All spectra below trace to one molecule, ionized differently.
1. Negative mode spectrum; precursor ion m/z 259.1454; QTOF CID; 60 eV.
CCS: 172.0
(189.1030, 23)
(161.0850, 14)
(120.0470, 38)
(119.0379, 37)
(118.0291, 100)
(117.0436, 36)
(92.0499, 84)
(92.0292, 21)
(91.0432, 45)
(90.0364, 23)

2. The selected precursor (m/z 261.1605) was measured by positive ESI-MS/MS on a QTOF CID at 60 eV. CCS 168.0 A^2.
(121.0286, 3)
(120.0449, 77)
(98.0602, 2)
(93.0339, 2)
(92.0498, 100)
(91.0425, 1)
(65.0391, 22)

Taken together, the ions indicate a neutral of 260.1527 from 259.1454 as [M-H]-, 260.1532 from 261.1605 as [M+H]+.
FORMULA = C15H20N2O2
FRAGMENTS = from the [M+H]+ precursor, 120.0449 C7H6NO+; 92.0498 C6H6N+
SMILES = C1CCN(C(=O)c2ccc(NC(=O)CCC)cc2)C1
